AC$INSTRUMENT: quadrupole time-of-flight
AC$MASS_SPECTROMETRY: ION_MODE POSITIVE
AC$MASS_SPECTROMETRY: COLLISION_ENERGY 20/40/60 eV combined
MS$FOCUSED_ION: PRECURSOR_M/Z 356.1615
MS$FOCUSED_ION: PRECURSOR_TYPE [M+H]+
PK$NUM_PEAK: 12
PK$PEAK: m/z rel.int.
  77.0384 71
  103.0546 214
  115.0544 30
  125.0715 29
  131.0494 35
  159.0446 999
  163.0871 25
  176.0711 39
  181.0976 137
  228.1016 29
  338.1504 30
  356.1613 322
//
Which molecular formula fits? C19H21N3O4. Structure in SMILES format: CCn1cc(OC2COCC2NC(=O)c2oc3ccccc3c2C)cn1.
